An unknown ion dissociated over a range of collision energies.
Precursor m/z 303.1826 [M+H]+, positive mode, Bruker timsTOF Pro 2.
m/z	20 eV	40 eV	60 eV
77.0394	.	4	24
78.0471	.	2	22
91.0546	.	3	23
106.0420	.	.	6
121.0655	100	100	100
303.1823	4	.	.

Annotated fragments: 121.0655 C8H9O+; 91.0546 C7H7+; 78.0471 C6H6+; 77.0394 C6H5+
Formula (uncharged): C16H22N4O2
Structure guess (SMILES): COc1ccc(CN2CCCN(c3nnc(C)o3)CC2)cc1
